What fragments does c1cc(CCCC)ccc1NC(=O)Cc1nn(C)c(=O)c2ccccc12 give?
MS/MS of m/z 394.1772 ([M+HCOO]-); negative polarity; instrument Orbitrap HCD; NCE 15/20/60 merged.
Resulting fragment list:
strong (>30%): 173.0712 [C10H9N2O-] 348.1707 [C21H22N3O2-]
medium (5-30%): 102.0343 [C7H4N-] 158.0478 [C9H6N2O-] 44.9977 199.0502 [C11H7N2O2-]
weak (<5%): 130.0532 [C8H6N2-]
